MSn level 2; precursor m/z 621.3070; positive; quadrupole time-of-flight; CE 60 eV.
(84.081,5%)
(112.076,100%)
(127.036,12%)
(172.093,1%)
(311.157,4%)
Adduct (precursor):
[2M+H]+
Neutral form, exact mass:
310.1493
Neutral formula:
C16H20F2N2O2
Can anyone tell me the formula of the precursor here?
C32H41F4N4O4+
Main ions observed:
311.157 C16H21F2N2O2+; 127.036 C7H5F2+; 112.076 C6H10NO+; 84.081 C5H10N+
Please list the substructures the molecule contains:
amide, lactam, benzene ring, aryl fluoride
Annotation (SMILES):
CCN(Cc1ccc(F)cc1F)C(=O)C1CCCC(=O)N1C
Identify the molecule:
N-[(2,4-difluorophenyl)methyl]-N-ethyl-1-methyl-6-oxopiperidine-2-carboxamide
